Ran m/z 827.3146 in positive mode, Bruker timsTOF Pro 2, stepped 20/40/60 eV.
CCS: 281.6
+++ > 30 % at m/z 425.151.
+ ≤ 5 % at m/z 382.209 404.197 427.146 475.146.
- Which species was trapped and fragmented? [2M+Na]+
- Based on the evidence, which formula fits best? C21H26N2O4S
- Which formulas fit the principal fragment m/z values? 425.151 C21H26N2NaO4S+
